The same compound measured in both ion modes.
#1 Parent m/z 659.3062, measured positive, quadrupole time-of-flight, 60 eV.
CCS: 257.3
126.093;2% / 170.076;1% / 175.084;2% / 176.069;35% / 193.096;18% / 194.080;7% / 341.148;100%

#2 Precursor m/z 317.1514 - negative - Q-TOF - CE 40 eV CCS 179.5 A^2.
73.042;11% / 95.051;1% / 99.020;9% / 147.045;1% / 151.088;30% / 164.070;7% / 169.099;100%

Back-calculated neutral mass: 318.1585 from 659.3062 as [2M+Na]+; 318.1587 from 317.1514 as [M-H]-.
Top-ranked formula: C17H22N2O4
Peak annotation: from the [2M+Na]+ precursor, 341.148 C17H22N2NaO4+; 194.080 C8H13NNaO3+; 193.096 C10H13N2O2+; 176.069 C8H11NNaO2+
Predicted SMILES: C(C(=O)NC(CC(=O)O)c1ccccc1)N1CCCCCC1=O
